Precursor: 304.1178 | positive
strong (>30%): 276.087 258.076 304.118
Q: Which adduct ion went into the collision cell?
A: [M+H]+
Q: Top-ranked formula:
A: C16H17NO5
Q: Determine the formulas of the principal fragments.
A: 276.087 C14H14NO5+, 258.076 C14H12NO4+
Q: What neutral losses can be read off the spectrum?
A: C2H4 (ethylene) to 276.087; C2H6O (ethanol) to 258.076
Q: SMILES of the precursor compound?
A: CCOC(=O)c1c(O)cc(=O)n(-c2ccc(OC)cc2)c1C
Q: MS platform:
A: Orbitrap ID-X
Q: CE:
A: NCE 20%
